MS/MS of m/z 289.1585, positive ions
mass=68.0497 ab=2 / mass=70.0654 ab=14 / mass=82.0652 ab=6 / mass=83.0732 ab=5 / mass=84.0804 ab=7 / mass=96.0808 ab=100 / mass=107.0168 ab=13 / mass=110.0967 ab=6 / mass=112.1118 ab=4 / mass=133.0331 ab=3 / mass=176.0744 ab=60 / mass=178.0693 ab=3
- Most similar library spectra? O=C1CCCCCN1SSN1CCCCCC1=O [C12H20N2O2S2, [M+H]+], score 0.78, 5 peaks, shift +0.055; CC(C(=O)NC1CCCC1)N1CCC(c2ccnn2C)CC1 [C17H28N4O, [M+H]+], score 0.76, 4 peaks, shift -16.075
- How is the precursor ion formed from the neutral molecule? [M+H]+
- Formulas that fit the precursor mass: C11H18F2N6O (+0.7 ppm), C13H24N2O3S (+1.6 ppm), C13H22ClFN4 (-1.7 ppm), C8H19F3N6O2 (-3.2 ppm), C18H21FO2 (-4.6 ppm); 18 CHNOPSFCl formulas within 10 ppm
- Identify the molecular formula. C13H24N2O3S
- Which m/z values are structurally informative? 84.0804 = tetrahydropyridinium (piperidine type)
- Does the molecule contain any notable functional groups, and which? amide, sulfone, tertiary amine, piperidine
- Assigned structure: CC(C(=O)N1CCCCC1)N1CCCS(=O)(=O)CC1
- Instrument: Bruker timsTOF Pro 2
- Energy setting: 60 eV
- CCS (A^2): 165.6
